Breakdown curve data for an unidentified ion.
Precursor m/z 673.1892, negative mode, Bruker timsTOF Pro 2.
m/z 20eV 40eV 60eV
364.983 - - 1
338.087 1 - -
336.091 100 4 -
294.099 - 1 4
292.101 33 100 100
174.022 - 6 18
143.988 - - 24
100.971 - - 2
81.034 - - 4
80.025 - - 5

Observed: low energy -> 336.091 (C16H18NO5S-) base peak; high energy -> 292.101 (C15H18NO3S-) base peak.
1. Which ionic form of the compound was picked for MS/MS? [2M-H]-
2. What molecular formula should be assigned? C16H19NO5S
3. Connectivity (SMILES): Cc1ccccc1C(C)N(C)S(=O)(=O)c1cc(C(=O)O)oc1C
